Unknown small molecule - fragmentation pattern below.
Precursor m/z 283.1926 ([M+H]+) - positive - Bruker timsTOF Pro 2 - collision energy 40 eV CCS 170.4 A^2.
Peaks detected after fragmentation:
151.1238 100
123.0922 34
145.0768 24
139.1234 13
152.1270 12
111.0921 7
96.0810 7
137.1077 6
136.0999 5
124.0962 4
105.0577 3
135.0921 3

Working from [M+H]+: M = 283.1926 - 1.0073 = 282.1853 Da.
12 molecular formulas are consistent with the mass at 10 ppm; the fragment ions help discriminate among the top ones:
C14H23FN4O -0.9 ppm, 82%
C17H22N4 +3.1 ppm, 93%
C16H27ClN2 -3.4 ppm, 82%
C14H26N4S -8.8 ppm, 82%
Fragment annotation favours C17H22N4, with a +3.1 ppm error and RDBE of 9.
Fragments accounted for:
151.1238 C9H15N2+, loss of C8H8N2
145.0768 C9H9N2+, loss of C8H14N2
139.1234 C8H15N2+, loss of C9H8N2
137.1077 C8H13N2+, loss of C9H10N2
136.0999 C8H12N2+, loss of C9H11N2
123.0922 C7H11N2+, loss of C10H12N2
111.0921 C6H11N2+, loss of C11H12N2
Rough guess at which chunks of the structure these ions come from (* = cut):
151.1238 *Cc1c(CC)nn(C)c1CC
145.0768 *CNc1ccc(CC#N)cc1
139.1234 *c1c(CC)nn(C)c1CC
137.1077 *c1c(CC)nn(C)c1CC
It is 2-(4-{[(3,5-diethyl-1-methyl-1H-pyrazol-4-yl)methyl]amino}phenyl)acetonitrile, C17H22N4; SMILES string CCc1nn(C)c(CC)c1CNc1ccc(CC#N)cc1.
